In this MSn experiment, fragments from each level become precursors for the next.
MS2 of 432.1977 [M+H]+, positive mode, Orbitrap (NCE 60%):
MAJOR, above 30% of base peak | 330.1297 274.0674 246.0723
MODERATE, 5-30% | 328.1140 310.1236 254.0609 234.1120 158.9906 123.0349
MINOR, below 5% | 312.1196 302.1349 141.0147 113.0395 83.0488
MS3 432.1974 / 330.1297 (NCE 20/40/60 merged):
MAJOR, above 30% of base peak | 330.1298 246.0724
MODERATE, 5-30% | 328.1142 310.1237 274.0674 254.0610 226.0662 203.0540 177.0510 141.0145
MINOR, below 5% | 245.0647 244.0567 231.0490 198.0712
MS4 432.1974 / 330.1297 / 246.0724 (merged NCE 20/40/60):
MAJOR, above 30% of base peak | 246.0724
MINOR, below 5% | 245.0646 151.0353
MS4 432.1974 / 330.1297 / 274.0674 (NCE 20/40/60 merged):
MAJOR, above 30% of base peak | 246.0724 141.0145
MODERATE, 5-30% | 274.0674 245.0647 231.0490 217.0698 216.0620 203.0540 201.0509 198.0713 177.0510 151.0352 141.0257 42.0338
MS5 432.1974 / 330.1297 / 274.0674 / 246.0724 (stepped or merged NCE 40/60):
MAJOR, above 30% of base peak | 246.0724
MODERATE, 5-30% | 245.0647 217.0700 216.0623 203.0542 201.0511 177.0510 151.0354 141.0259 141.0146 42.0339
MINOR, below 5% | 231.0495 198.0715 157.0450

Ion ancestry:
C24H28F2NO4+, minus C5H10O2 gives C19H18F2NO2+, minus C5H8O gives C14H10F2NO+
C24H28F2NO4+, minus C5H10O2 gives C19H18F2NO2+, minus C4H8 gives C15H10F2NO2+, minus CO gives C14H10F2NO+
1. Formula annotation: C24H27F2NO4
2. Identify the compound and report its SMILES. CC1=C(C(=O)OCC2CCCO2)C(c2ccc(F)c(F)c2)C2=C(CC(C)(C)CC2=O)N1
